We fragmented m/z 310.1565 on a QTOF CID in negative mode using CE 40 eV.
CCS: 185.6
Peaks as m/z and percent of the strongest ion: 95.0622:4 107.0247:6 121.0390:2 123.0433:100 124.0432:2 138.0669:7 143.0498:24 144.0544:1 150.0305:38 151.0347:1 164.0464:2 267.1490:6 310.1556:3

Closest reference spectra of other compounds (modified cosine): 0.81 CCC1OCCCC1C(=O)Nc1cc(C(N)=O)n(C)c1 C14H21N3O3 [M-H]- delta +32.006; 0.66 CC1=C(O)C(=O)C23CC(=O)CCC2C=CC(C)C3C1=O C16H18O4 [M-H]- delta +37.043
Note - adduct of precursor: [M-H]-
Monoisotopic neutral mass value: 311.1634
Which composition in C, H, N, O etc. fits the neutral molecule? C18H21N3O2
Annotate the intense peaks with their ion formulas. 267.1490 C17H19N2O-, 150.0305 C6H4N3O2-, 143.0498 C10H7O-, 138.0669 C6H8N3O-, 107.0247 C5H3N2O-
Number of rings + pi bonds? 10
Which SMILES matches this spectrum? Cn1cc(NC(=O)CC2CCCc3ccccc32)cc1C(N)=O
